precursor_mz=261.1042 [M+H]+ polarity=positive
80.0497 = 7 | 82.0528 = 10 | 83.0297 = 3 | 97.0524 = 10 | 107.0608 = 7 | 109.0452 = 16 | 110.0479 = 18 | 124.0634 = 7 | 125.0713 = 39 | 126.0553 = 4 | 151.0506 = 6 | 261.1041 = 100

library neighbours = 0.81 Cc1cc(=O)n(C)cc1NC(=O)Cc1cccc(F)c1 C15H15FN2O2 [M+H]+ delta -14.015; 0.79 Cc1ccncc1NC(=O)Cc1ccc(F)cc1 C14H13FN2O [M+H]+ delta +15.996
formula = C14H13FN2O2
fragments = 151.0506 C7H7N2O2+; 125.0713 C6H9N2O+; 124.0634 C6H8N2O+; 110.0479 C5H6N2O+; 109.0452 C7H6F+; 107.0608 C6H7N2+; 82.0528 C4H6N2+; 80.0497 C5H6N+
diagnostic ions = 109.0452 = fluorobenzyl
groups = amide, benzene ring, pyridine, aryl fluoride
smiles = Cn1cc(NC(=O)Cc2ccccc2F)ccc1=O
instrument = Bruker timsTOF Pro 2
collision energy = stepped 20/40/60 eV
ccs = 160.9
